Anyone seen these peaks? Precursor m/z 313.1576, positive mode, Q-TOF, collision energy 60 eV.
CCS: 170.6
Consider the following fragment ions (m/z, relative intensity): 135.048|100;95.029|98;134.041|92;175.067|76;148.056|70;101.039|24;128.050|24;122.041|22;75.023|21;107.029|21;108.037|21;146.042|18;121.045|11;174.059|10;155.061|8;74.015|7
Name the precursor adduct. [M+H]+. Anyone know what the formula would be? C16H17FN6. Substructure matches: secondary amine, benzene ring, pyrazole, aryl fluoride. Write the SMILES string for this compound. Fc1cccc(-n2ccc(CNC3CCc4ncnn4C3)n2)c1.
